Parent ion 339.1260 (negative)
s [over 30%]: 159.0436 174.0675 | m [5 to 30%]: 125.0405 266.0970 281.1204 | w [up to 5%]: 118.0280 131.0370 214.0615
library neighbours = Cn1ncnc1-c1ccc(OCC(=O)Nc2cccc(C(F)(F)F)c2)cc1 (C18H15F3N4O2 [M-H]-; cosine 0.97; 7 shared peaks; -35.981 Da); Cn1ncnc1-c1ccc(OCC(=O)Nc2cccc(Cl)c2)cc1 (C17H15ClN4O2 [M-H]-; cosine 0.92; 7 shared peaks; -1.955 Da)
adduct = [M-H]-
neutral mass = 340.1336
formula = C18H17FN4O2
groups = amide, benzene ring, aryl fluoride
smiles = Cc1ccc(NC(=O)COc2ccc(-c3ncnn3C)cc2)cc1F
instrument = Bruker timsTOF Pro 2
collision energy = 40 eV
ccs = 197.0
